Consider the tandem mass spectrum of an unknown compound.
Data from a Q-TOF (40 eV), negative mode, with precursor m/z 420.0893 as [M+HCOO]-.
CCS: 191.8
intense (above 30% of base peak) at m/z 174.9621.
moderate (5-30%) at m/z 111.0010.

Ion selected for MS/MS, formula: C17H23ClNO7S-
MS2 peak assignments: 174.9621 C6H4ClO2S-, 111.0010 C6H4Cl-
Which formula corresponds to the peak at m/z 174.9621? C6H4ClO2S-
Molecular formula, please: C16H22ClNO5S
What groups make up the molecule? amide; sulfone; alcohol; benzene ring; aryl chloride
Best-matching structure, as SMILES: O=C(CCS(=O)(=O)c1cccc(Cl)c1)NCC1(CO)CCOCC1
